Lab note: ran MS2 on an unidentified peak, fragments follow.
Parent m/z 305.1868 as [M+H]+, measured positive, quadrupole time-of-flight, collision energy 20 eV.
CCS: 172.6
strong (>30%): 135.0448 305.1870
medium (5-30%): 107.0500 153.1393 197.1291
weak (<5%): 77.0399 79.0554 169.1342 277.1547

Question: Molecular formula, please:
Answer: C17H24N2O3
Question: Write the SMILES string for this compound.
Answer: CN(C)C(=O)CC1CCN(C(=O)c2ccoc2C2CC2)CC1
